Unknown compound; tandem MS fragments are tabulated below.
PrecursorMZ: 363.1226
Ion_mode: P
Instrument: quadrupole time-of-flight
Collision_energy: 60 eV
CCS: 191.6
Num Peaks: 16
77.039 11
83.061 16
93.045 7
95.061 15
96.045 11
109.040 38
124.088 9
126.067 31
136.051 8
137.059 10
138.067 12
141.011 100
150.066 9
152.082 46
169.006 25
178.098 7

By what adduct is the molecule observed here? [M+H]+. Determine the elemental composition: C17H19ClN4O3. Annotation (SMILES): COc1ccnc(N2CCN(Cc3ccc(C(=O)O)c(Cl)c3)CC2)n1.
